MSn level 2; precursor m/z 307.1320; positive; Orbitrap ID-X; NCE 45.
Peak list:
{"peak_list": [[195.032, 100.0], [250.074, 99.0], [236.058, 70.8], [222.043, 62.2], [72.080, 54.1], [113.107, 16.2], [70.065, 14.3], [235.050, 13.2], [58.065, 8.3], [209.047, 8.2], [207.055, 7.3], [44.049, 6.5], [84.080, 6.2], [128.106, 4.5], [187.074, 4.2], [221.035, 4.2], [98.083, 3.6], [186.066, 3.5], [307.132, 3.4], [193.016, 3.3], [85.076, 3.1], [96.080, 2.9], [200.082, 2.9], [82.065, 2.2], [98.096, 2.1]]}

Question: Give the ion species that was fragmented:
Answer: [M+H]+
Question: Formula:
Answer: C15H19ClN4O
Question: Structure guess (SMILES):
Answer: COc1cc2ncnc(N3CCCN(C)CC3)c2cc1Cl
